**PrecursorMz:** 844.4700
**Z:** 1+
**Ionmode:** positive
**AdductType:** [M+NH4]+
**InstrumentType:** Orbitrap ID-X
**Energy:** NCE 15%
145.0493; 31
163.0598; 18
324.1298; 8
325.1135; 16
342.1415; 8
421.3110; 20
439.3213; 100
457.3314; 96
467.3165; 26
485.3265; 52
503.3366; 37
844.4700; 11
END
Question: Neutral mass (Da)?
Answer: 826.4351
Question: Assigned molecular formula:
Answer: C42H66O16
Question: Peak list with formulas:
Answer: 503.3366 C30H47O6+; 485.3265 C30H45O5+; 467.3165 C30H43O4+; 457.3314 C29H45O4+; 439.3213 C29H43O3+; 421.3110 C29H41O2+; 163.0598 C6H11O5+; 145.0493 C6H9O4+
Question: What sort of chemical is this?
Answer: Prenol lipids / Terpene glycosides
Question: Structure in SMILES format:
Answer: CC1CCC2(C(=O)OC3OC(COC4OC(CO)C(O)C(O)C4O)C(O)C(O)C3O)CCC3(C)C(=CCC4C5(C)CCC(O)C(C)(C(=O)O)C5CCC43C)C2C1(C)O
